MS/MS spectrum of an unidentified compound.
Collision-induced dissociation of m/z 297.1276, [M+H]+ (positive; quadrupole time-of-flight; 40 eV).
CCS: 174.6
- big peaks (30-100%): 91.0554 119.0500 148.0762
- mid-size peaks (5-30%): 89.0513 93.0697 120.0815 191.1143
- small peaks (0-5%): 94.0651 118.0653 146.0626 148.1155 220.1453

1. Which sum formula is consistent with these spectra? C14H20N2O3S
2. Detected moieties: amide, sulfone, tertiary amine, benzene ring
3. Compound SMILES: C1CCN(Cc2cccc(C(=O)NC)c2)CCS1(=O)=O
